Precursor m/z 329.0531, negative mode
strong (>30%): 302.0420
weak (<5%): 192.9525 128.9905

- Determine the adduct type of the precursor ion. [M-H]-
- What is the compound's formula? C14H16ClFN2O2S
- Which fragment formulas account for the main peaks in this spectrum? 302.0420 C13H14ClFNO2S-; 128.9905 C6H3ClF-
- Losses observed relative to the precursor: CHN (hydrogen cyanide) to 302.0420
- Which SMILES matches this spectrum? N#CC(NS(=O)(=O)c1cccc(Cl)c1F)C1CCCCC1
- Name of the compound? 3-chloro-N-[cyano(cyclohexyl)methyl]-2-fluorobenzene-1-sulfonamide
- Which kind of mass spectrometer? Bruker timsTOF Pro 2
- Collision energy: 20/40/60 eV combined
- CCS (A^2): 171.4
